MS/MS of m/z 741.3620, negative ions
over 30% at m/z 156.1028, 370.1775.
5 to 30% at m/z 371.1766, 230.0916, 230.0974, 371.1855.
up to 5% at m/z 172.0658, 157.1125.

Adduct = [2M-H]-
Formula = C20H25N3O4
Fragments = 370.1775 C20H24N3O4-; 230.0916 C12H12N3O2-; 156.1028 C8H14NO2-
Smiles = Cc1ccc(-c2noc(CCC(=O)NC3CCCCCC3C(=O)O)n2)cc1
Instrument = Bruker timsTOF Pro 2
Collision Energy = 60 eV
Ccs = 270.5
